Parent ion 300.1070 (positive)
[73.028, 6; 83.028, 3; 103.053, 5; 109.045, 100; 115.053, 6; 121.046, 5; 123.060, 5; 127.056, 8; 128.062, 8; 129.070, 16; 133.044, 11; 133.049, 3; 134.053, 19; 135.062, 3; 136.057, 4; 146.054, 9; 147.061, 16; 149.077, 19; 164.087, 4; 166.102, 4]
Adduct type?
[M+H]+
Formula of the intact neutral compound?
C14H18FNO3S
Top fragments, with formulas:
149.077 C10H10F+, 147.061 C10H8F+, 146.054 C10H7F+, 134.053 C9H7F+, 133.044 C9H6F+, 129.070 C10H9+, 128.062 C10H8+, 109.045 C7H6F+
Substructure-indicative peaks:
109.045 = fluorobenzyl
Suggested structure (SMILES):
CS(=O)(=O)CCC(=O)N1CCC(c2cccc(F)c2)C1
Instrument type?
Bruker timsTOF Pro 2
CE:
60 eV
CCS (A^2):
168.8
